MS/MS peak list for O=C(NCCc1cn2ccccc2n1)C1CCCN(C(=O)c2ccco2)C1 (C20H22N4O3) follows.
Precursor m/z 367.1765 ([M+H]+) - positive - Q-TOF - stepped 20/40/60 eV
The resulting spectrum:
Major, over 30%: [95.0129 [C5H3O2+]	145.0766 [C9H9N2+]	367.1770 [C20H23N4O3+]]
Moderate, 5 to 30%: [94.0654 [C6H8N+]	133.0763 [C8H9N2+]	162.1033 [C9H12N3+]	178.0868 [C10H12NO2+]	349.1662 [C20H21N4O2+]]
Minor, up to 5%: [78.0339 [C5H4N+]	206.0815 [C11H12NO3+]	255.1606 [C15H19N4+]]
